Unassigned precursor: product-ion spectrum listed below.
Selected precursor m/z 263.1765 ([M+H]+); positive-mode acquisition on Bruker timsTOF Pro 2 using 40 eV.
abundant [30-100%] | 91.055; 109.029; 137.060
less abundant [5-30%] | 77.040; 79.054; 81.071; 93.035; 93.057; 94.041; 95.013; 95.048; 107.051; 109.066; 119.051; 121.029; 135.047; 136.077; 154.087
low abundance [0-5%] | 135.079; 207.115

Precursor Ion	C15H23N2O2+
Formula	C15H22N2O2
Rdbe	6
Smiles	CC(C)c1ccoc1C(=O)N(CCC#N)C(C)(C)C
Name	N-tert-butyl-N-(2-cyanoethyl)-3-(propan-2-yl)furan-2-carboxamide
